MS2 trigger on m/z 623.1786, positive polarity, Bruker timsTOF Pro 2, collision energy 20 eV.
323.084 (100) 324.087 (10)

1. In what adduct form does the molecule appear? [2M+Na]+
2. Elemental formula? C13H17FN2O3S
